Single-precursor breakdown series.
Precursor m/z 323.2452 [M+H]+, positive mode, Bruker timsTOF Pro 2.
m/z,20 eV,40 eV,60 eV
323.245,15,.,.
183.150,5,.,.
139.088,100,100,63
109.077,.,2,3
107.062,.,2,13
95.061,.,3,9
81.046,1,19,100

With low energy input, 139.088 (C7H11N2O+) is the prominent product ion; with high energy input, 81.046 (C4H5N2+) is.
{"fragments": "139.088 C7H11N2O+, 107.062 C6H7N2+, 81.046 C4H5N2+", "formula": "C17H30N4O2", "smiles": "C1(N2CCN(Cc3cnn(CCOC)c3)C(C)C2)CCOCC1", "name": "(2R)-1-{[1-(2-methoxyethyl)-1H-pyrazol-4-yl]methyl}-2-methyl-4-(oxan-4-yl)piperazine"}
